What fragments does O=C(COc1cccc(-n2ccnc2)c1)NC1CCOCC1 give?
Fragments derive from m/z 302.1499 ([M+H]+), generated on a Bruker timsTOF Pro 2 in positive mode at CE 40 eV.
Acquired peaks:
132.068 580 C8H8N2+
143.061 64 C9H7N2+
145.076 41 C9H9N2+
160.063 999 C9H8N2O+
161.071 736 C9H9N2O+
173.071 232 C10H9N2O+
201.066 70 C11H9N2O2+
218.093 226 C11H12N3O2+
302.150 302 C16H20N3O3+
Ion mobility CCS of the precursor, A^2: 178.6
